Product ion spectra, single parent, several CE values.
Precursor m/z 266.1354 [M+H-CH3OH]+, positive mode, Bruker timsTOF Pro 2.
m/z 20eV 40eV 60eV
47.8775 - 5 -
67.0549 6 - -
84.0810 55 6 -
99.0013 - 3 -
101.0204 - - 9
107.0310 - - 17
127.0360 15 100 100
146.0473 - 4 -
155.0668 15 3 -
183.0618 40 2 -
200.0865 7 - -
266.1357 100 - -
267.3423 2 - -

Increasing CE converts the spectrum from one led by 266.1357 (C15H18F2NO+) to one led by 127.0360 (C7H5F2+).
- Identify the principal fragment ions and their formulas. 183.0618 C10H9F2O+, 155.0668 C9H9F2+, 127.0360 C7H5F2+, 84.0810 C5H10N+
- What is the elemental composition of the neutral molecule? C16H21F2NO2
- Which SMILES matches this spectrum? COCC1CCC1NC(=O)CCCc1cc(F)ccc1F
